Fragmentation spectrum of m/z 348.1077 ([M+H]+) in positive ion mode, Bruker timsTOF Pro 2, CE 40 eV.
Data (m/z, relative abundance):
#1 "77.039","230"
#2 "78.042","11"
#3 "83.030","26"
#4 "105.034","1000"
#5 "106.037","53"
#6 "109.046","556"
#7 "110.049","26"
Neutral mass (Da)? 347.0991. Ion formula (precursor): C18H19FNO3S+. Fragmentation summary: 109.046 C7H6F+, 105.034 C7H5O+, 77.039 C6H5+. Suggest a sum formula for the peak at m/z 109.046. C7H6F+. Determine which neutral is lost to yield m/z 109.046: C11H13NO3S. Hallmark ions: 109.046 = fluorobenzyl; 105.034 = benzoyl; 77.039 = phenyl. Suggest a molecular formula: C18H18FNO3S. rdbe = 10. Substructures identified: amide; sulfone; benzene ring; aryl fluoride. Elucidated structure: O=C(c1ccccc1)N(Cc1ccccc1F)C1CCS(=O)(=O)C1.
